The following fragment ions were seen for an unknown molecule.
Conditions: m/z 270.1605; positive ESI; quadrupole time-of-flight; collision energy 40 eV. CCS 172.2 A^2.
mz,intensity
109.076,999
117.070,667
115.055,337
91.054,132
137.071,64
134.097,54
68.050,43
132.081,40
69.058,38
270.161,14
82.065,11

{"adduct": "[M+H]+", "neutral_mass": "269.1528", "precursor_ion": "C16H20N3O+", "fragments": "117.070 C9H9+, 115.055 C9H7+, 109.076 C6H9N2+", "diagnostic_ions": "91.054 = benzyl/tropylium", "formula": "C16H19N3O", "rdbe": "9", "groups": "amide; benzene ring; pyrazole", "smiles": "Cc1n[nH]c(C)c1CC(=O)N1Cc2ccccc2C1C", "name": "2-(3,5-dimethyl-1H-pyrazol-4-yl)-1-(1-methyl-2,3-dihydro-1H-isoindol-2-yl)ethan-1-one"}
